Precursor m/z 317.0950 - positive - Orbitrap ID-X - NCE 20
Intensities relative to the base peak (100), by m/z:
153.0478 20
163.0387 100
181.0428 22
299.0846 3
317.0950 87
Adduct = [M+H]+
Formula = C16H16N2O3S
Smiles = C1COc2ccc(C(=O)CSc3nc(C)cc(C)n3)cc2O1
